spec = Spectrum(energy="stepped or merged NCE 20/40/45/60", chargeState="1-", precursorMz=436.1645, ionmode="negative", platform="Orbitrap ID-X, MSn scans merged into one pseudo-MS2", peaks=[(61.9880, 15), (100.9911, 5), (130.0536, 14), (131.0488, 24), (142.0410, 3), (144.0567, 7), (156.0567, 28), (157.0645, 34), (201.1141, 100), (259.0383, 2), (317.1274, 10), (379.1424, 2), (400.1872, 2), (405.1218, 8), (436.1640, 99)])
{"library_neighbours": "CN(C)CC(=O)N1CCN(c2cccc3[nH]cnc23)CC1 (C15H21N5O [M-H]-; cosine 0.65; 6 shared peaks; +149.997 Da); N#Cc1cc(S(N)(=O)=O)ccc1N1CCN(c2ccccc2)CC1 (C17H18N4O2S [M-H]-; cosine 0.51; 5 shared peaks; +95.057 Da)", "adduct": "[M-H]-", "candidate_formulas": "C18H30F2N3O3PS (+1.0 ppm), C13H32ClN5O7S (+1.6 ppm), C22H24ClN7O (-3.0 ppm), C22H23N5O5 (+4.2 ppm), C19H24F5N3O3 (-4.6 ppm); 86 CHNOPSFCl formulas within 5 ppm", "formula": "C22H24ClN7O", "precursor_ion": "C22H23ClN7O-", "fragments": "405.1218 C21H18ClN6O-; 201.1141 C11H13N4-; 130.0536 C8H6N2-", "neutral_losses": "CH5N (methylamine) to 405.1218", "smiles": "c1(Nc2ncc(Cl)c(Nc3ccccc3C(=O)NC)n2)ccc(N2CCNCC2)cc1"}
